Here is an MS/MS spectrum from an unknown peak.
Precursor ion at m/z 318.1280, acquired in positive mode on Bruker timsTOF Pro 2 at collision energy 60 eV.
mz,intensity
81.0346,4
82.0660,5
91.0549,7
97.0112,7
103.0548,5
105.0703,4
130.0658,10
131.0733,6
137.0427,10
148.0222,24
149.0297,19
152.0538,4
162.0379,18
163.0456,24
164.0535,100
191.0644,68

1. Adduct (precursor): [M+H]+
2. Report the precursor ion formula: C16H20N3O2S+
3. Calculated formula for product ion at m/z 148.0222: C8H6NS+
4. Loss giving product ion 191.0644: C6H9NO2
5. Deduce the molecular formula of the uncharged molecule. C16H19N3O2S
6. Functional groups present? lactam; alcohol; aniline nitrogen; benzene ring; thiazole
7. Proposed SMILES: Cc1ccc2sc(N3CC4(CC(O)CNC4=O)C3)nc2c1C
